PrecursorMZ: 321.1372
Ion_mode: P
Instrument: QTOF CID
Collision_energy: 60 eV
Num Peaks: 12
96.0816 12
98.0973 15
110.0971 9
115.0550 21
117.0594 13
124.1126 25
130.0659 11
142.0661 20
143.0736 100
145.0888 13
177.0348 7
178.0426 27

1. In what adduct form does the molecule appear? [M+H]+
2. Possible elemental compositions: C17H21ClN2O2 (+2.4 ppm), C9H19F3N4O5 (-2.6 ppm), C15H17FN4O3 (+4.5 ppm), C11H23ClF2N2O4 (-4.7 ppm), C12H23F3O4S (+9.4 ppm); 48 CHNOPSFCl formulas within 10 ppm
3. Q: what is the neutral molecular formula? C17H21ClN2O2
4. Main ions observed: 178.0426 C10H9ClN+, 143.0736 C10H9N+, 142.0661 C10H8N+, 124.1126 C8H14N+, 115.0550 C9H7+
5. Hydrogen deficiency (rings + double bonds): 8
6. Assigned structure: CC1(C(=O)O)CCCN(CCn2ccc3cc(Cl)ccc32)C1
